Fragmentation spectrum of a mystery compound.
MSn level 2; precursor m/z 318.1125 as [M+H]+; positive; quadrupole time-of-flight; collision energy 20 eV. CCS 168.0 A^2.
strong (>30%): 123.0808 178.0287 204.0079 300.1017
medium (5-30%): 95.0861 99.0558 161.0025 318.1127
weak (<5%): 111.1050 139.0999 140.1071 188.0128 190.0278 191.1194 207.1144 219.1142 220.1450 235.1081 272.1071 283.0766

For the [M+H]+ case the neutral comes to 318.1125 - 1.0073 = 317.1052 Da.
Of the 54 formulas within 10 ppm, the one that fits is C12H19N3O5S (+2.2 ppm, RDBE 5).
The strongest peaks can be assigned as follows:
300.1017 C12H18N3O4S+, loss of water (H2O)
204.0079 C5H6N3O4S+, loss of C7H14O
161.0025 C4H5N2O3S+, loss of C8H15NO2
123.0808 C8H11O+, loss of C4H9N3O4S
95.0861 C7H11+, loss of C5H9N3O5S
Solution: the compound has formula C12H19N3O5S and SMILES C1(C(=O)O)CCCCCC1NS(=O)(=O)c1c(N)noc1C.
